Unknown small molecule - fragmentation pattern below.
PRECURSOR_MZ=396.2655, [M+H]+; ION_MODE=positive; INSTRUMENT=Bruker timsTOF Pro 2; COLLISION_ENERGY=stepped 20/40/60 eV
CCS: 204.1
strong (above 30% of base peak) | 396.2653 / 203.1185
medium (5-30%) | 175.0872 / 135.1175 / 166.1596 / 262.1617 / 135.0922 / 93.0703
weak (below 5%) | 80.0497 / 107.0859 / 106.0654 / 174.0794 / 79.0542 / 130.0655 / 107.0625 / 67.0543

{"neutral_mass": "395.2573", "precursor_ion": "C24H34N3O2+", "fragments": "203.1185 C12H15N2O+, 175.0872 C10H11N2O+, 166.1596 C11H20N+, 135.1175 C10H15+, 135.0922 C8H11N2+", "formula": "C24H33N3O2", "rdbe": "10", "groups": "amide; lactam; pyridine", "smiles": "CCN1C(=O)CCC(C(=O)N(C)C2C3CC4CC(C3)CC2C4)C1c1ccncc1"}
